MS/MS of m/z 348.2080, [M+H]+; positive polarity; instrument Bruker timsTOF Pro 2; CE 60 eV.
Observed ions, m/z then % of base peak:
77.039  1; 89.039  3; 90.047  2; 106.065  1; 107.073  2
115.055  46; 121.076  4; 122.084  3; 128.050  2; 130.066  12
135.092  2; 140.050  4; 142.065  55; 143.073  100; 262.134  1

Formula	C22H25N3O
Groups	amide, aniline nitrogen, benzene ring, pyridine
Smiles	Cc1ccc(NCc2cnc3ccccc3c2)cc1NC(=O)C(C)(C)C
